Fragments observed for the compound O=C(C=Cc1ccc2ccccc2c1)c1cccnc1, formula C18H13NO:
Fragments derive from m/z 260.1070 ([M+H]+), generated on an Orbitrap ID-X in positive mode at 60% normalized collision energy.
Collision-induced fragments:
+++ (30-100%) | 80.0496 [C5H6N+]; 153.0701 [C12H9+]
++ (5-30%) | 78.0339 [C5H4N+]; 96.0445; 104.0496 [C7H6N+]; 106.0289 [C6H4NO+]; 132.0446 [C8H6NO+]; 152.0623 [C12H8+]; 181.0653 [C13H9O+]; 241.0892 [C18H11N+]
+ (0-5%) | 53.0387; 108.0445 [C6H6NO+]; 165.0702 [C13H9+]; 215.0862; 217.0892; 218.0971; 230.0971 [C17H12N+]; 242.0970 [C18H12N+]
